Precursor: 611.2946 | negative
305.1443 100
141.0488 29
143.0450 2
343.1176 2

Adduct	[2M-H]-
Neutral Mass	306.1514
Formula	C15H22N4OS
Fragments	305.1443 C15H21N4OS-, 141.0488 C6H9N2S-
Groups	nitrile, urea, thiazole
Smiles	CCc1nc(NC(=O)NCC2CCC(C#N)CC2)sc1C
Instrument	Bruker timsTOF Pro 2
Collision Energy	20/40/60 eV combined
Ccs	245.0
